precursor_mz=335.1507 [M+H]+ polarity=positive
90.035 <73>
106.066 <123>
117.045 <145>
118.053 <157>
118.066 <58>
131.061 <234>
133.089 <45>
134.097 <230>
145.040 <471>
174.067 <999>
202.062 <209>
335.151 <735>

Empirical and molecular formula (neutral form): C19H18N4O2
Annotated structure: O=C(NCC(=O)N1CCCc2ccccc21)c1ccc2[nH]ncc2c1
Instrument: Bruker timsTOF Pro 2
CE: 20/40/60 eV combined
CCS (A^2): 198.9
